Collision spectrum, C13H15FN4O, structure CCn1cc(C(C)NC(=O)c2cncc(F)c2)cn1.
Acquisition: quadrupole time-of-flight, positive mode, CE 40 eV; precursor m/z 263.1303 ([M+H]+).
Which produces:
68.050, 67
69.045, 34 C3H5N2+
76.019, 27
78.034, 30 C5H4N+
95.061, 1000 C5H7N2+
96.025, 243 C5H3FN+
97.076, 23 C5H9N2+
98.040, 167 C5H5FN+
123.092, 589 C7H11N2+
124.020, 215 C6H3FNO+
141.046, 240 C6H6FN2O+
